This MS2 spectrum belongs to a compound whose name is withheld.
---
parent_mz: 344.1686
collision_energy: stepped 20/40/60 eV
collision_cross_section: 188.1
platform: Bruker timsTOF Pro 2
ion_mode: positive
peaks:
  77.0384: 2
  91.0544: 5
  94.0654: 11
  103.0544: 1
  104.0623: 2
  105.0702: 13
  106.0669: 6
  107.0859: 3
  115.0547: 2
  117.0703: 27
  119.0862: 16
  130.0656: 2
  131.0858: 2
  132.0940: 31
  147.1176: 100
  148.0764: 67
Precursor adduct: [M+H]+. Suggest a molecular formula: C20H25NO2S. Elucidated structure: CC(C)(C)c1ccc(CS(=O)CCC(=O)Nc2ccccc2)cc1.
